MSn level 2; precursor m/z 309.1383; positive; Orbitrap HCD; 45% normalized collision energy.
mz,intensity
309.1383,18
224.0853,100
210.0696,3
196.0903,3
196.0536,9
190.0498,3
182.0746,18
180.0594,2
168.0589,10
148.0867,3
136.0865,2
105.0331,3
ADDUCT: [M+H]+
NEUTRAL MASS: 308.1307
FORMULA: C14H20N4O2S
FRAGMENTS: 224.0853 C10H14N3OS+, 182.0746 C8H12N3S+, 168.0589 C7H10N3S+
SMILES: CSc1nc(C)cc(N2CCOC(C(=O)NC3CC3)C2)n1
